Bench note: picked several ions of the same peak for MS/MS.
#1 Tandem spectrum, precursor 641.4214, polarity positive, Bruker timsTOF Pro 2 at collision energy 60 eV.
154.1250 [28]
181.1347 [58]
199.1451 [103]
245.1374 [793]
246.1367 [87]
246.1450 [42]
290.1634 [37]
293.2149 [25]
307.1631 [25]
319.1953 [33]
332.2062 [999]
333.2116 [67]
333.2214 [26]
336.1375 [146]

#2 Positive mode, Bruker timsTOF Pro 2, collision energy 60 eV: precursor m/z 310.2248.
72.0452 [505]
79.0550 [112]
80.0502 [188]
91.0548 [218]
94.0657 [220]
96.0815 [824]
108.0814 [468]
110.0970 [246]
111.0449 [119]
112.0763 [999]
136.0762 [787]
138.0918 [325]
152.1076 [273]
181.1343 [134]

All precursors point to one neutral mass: 309.2161 from 641.4214 as [2M+Na]+, 309.2175 from 310.2248 as [M+H]+.
Formula: C15H27N5O2
Fragments: from the [2M+Na]+ precursor, 332.2062 C15H27N5NaO2+; 245.1374 C11H18N4NaO+; 181.1347 C10H17N2O+
Smiles: CC(C)n1ncnc1CN1CCCC(O)(CC(=O)N(C)C)C1
